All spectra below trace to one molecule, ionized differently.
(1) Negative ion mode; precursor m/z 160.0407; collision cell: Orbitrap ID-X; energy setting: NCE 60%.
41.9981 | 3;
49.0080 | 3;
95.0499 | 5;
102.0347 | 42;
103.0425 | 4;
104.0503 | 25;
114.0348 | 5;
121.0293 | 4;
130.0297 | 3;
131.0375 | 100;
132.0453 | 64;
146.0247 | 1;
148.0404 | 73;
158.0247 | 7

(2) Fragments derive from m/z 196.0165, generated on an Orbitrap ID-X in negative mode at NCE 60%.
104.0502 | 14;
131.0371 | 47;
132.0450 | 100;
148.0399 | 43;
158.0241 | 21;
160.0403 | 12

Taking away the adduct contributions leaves 161.0480 from 160.0407 as [M-H]-; 161.0471 from 196.0165 as [M+Cl]-.
{"formula": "C9H7NO2", "fragments": "from the [M-H]- precursor, 132.0453 C8H6NO-; 131.0375 C8H5NO-; 114.0348 C8H4N-; 104.0503 C7H6N-; 102.0347 C7H4N-", "np_class": "Alkaloids / Tryptophan alkaloids", "smiles": "O=Cc1c[nH]c2cccc(O)c12", "name": "4-hydroxy-1H-indole-3-carbaldehyde", "reported_from": "Arabidopsis thaliana"}
